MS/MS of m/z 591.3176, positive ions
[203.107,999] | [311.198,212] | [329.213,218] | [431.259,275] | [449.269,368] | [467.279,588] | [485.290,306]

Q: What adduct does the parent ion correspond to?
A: [M+H]+
Q: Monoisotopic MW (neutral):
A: 590.3091
Q: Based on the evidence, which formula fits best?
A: C32H46O10
Q: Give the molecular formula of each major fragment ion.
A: 467.279 C29H39O5+; 449.269 C29H37O4+; 203.107 C13H15O2+
Q: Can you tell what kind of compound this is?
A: Triterpenoids
Q: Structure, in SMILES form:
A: CC(=O)OC(C)(C)C=CC(=O)C(C)(O)C1C(O)CC2(C)C3CC=C(C(C)(C)C(=O)O)C(CC(=O)O)C3(C)C(=O)CC12C
Q: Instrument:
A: Orbitrap ID-X
Q: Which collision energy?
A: NCE 20%
